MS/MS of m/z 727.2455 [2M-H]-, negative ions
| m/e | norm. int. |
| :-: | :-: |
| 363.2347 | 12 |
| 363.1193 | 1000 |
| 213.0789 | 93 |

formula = C16H15F3N6O
instrument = Bruker timsTOF Pro 2
collision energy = 40 eV
ccs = 241.3
